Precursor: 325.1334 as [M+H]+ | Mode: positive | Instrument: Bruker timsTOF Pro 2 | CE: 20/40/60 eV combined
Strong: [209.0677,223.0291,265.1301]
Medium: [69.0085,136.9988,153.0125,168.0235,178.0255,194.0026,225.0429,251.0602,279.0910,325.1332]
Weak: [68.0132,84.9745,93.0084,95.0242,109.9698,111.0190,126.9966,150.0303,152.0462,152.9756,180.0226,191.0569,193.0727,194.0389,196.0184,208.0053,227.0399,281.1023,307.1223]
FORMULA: C14H20N4O3S
SMILES: Cc1nc(SCCO)c2c(=O)n(C)c(=O)n(CC(C)C)c2n1
